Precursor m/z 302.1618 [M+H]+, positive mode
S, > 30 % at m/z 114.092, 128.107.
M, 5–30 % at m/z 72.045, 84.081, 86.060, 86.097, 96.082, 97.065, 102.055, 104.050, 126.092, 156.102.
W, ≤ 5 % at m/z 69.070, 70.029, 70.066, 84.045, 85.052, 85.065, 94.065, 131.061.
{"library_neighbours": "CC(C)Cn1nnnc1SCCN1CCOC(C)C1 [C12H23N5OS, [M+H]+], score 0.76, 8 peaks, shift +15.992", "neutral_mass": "301.1539", "candidate_formulas": "C10H22F3N5S (-0.9 ppm), C12H20FN5O3 (-1.6 ppm), C15H19N5O2 (+2.2 ppm), C13H24N3O3P (-3.3 ppm); 22 CHNOPSFCl formulas within 10 ppm", "formula": "C15H19N5O2", "groups": "amide; benzene ring; morpholine", "smiles": "CC1(C)COCCN1C(=O)Cn1nnc(-c2ccccc2)n1", "instrument": "Bruker timsTOF Pro 2", "collision_energy": "40 eV", "ccs": "177.5"}
